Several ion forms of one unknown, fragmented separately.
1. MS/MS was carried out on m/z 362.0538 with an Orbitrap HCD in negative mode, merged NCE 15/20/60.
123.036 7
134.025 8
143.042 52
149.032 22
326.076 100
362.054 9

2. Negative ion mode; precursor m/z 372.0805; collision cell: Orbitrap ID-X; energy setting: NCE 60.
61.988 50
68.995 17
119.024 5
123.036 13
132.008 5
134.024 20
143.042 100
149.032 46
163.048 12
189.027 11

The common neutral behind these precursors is 327.0844 from 362.0538 as [M+Cl]-, 327.0823 from 372.0805 as [M+HCOO]-.
Which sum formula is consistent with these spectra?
C14H12F3N3O3
Assigned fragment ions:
from the [M+Cl]- precursor, 326.076 C14H11F3N3O3-; 149.032 C5H4F3N2-; 143.042 C6H5F2N2-; 134.025 C7H4NO2-; 123.036 C6H4FN2-
Annotation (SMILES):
Cc1cc(C(F)(F)F)nn1CC(=O)Nc1ccc2c(c1)OCO2
